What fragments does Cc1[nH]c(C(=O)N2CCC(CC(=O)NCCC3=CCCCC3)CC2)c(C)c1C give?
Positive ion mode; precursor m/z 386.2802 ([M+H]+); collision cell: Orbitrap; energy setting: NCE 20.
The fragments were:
(126.0908, 5) [C7H12NO+], (136.0752, 4) [C8H10NO+], (233.2010, 5) [C15H25N2+], (251.2115, 100) [C15H27N2O+].
